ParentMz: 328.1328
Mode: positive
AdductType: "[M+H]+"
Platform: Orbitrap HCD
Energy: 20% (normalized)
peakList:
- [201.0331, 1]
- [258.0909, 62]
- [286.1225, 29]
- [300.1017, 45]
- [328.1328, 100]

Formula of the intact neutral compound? C14H21N3O4S. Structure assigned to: 1-{4-[(4-ethoxypyridin-3-yl)sulfonyl]-1,4-diazepan-1-yl}ethan-1-one. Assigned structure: CCOc1ccncc1S(=O)(=O)N1CCCN(C(C)=O)CC1.
